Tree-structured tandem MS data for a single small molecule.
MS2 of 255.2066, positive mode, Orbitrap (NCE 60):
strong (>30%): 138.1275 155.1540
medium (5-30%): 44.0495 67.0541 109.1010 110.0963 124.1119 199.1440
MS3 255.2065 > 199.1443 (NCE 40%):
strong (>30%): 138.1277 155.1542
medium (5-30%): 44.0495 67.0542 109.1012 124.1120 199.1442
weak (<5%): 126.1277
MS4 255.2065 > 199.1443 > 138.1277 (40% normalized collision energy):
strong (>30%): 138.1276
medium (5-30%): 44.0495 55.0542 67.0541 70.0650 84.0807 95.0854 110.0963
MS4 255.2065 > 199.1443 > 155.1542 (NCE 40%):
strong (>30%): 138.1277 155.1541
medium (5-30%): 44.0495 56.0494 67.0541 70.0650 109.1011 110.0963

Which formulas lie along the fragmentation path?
C14H27N2O2+ -(C4H8)-> C10H19N2O2+ -(CH3NO2)-> C9H16N+
C14H27N2O2+ -(C4H8)-> C10H19N2O2+ -(CO2)-> C9H19N2+
Adduct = [M+H]+
Formula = C14H26N2O2
Smiles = CC(C)(C)OC(=O)N1CCC2(CCCNC2)CC1
